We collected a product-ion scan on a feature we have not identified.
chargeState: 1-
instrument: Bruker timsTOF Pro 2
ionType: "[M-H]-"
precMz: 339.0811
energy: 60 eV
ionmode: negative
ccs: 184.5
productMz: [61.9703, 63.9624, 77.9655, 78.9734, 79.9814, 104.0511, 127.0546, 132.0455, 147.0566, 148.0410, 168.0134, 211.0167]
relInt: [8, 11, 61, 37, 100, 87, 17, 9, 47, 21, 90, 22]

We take [M-H]-, so the intact neutral weighs 339.0811 + 1.0073 = 340.0884 Da.
Formula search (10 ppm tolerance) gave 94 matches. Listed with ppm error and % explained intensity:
C18H16N2O3S +0.6 ppm, 100%
C15H17FN2O4S -2.7 ppm, 100%
C12H17N6O2PS +3.7 ppm, 100%
Candidate C18H16N2O3S preferred (+0.6 ppm, RDBE 12); candidates such as C15H17FN2O4S achieve the same coverage only with more heteroatom kinds.
Top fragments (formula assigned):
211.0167 C8H7N2O3S-, loss of C10H8
168.0134 C7H6NO2S-, loss of C11H9NO
132.0455 C8H6NO-, loss of C10H9NO2S
104.0511 C7H6N-, loss of C11H9NO3S
79.9814 H2NO2S-, loss of C18H13NO
78.9734 HNO2S-, loss of C18H14NO
77.9655 NO2S-, loss of C18H15NO
63.9624 O2S-, loss of C18H15N2O
61.9703 NOS-, loss of C18H15NO2
Fragmentation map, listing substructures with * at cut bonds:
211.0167 *C(=O)Nc1ccc(C)c(S(N)(=O)=O)c1
168.0134 *c1ccc(C)c(S(N)(=O)=O)c1
132.0455 *C(=O)Nc1ccc(C)c(*)c1
104.0511 *Nc1ccc(C)c(*)c1
Taken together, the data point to N-(4-methyl-3-sulfamoylphenyl)naphthalene-2-carboxamide (C18H16N2O3S; Cc1ccc(NC(=O)c2ccc3ccccc3c2)cc1S(N)(=O)=O).
